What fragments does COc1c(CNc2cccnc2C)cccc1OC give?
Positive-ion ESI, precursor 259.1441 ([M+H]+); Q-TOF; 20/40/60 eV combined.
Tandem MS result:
m/z 80.0495 [10] "C5H6N+", 91.0544 [13] "C7H7+", 93.0574 [10] "C6H7N+", 107.0617 [8] "C6H7N2+", 108.0685 [44] "C6H8N2+", 135.0447 [29] "C8H7O2+", 136.0524 [41] "C8H8O2+", 244.1207 [11] "C14H16N2O2+", 259.1447 [100] "C15H19N2O2+"
Ion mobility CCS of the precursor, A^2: 160.9
